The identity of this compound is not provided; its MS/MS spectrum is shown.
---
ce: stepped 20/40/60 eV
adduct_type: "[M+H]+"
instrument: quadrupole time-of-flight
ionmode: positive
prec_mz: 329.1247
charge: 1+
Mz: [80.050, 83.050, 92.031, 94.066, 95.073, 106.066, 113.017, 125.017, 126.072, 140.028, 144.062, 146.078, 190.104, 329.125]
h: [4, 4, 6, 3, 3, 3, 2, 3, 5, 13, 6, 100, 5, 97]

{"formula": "C14H18F2N4OS", "rdbe": "7", "name": "1-(2,2-difluoroethyl)-4-{[3-(4-methyl-1,3-thiazol-2-yl)-1,2,4-oxadiazol-5-yl]methyl}piperidine", "smiles": "Cc1csc(-c2noc(CC3CCN(CC(F)F)CC3)n2)n1"}
